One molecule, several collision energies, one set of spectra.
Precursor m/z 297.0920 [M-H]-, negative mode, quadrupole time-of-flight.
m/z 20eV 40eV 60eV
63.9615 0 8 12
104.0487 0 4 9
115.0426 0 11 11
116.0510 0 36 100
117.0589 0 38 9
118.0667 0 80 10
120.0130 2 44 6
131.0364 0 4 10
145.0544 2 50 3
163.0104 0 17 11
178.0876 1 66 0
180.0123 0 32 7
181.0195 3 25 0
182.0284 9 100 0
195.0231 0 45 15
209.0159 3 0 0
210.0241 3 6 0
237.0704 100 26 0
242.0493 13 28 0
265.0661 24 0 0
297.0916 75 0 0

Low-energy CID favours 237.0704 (C11H13N2O2S-), whereas high-energy CID favours 116.0510 (C8H6N-).
Question: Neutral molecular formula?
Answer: C13H18N2O4S
Question: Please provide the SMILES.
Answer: COC(=O)CNc1cccc(S(=O)(=O)NC2CC2)c1C
